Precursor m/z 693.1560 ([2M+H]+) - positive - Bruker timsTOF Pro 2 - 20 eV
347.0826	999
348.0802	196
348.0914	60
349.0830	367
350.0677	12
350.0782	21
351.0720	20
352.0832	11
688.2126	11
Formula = C14H19ClN2O4S
Fragments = 347.0826 C14H20ClN2O4S+
